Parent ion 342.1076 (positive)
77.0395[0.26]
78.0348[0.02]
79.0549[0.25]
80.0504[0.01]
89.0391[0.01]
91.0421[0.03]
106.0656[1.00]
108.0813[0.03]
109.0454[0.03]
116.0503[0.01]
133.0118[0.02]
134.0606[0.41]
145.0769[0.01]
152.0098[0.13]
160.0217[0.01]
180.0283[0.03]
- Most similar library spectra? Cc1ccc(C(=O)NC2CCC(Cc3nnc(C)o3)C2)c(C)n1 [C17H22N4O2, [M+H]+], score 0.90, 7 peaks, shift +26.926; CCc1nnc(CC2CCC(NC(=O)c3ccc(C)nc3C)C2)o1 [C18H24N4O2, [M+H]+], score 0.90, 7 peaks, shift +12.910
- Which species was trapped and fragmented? [M+H]+
- Predicted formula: C18H16FN3OS
- Annotate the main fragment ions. 134.0606 C8H8NO+, 106.0656 C7H8N+, 91.0421 C6H5N+
- Substructure-indicative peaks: 109.0454 = fluorobenzyl
- Canonical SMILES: Cc1ccc(C(=O)NCc2nc(-c3ccccc3F)cs2)c(C)n1
- Which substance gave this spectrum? N-{[4-(2-fluorophenyl)-1,3-thiazol-2-yl]methyl}-2,6-dimethylpyridine-3-carboxamide
- Instrument: Bruker timsTOF Pro 2
- CE: 60 eV
- Collision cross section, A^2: 182.1
